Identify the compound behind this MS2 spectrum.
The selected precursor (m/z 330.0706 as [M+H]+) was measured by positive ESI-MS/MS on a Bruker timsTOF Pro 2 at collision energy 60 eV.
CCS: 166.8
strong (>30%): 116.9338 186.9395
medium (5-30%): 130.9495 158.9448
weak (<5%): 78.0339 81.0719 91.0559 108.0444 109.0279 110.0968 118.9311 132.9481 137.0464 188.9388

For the [M+H]+ case the neutral comes to 330.0706 - 1.0073 = 329.0633 Da.
Elemental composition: C14H20BrNO3, +2.0 ppm, RDBE 5.
Subformula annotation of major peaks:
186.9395 C6H4BrO2+, loss of C8H17NO
158.9448 C5H4BrO+, loss of C9H17NO2
130.9495 C4H4Br+, loss of C10H17NO3
116.9338 C3H2Br+, loss of C11H19NO3
110.0968 C7H12N+, loss of C7H9BrO3
91.0559 C7H7+, loss of C7H14BrNO3
Match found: C14H20BrNO3 / Cc1oc(Br)cc1C(=O)N1CCCC(CCO)CC1
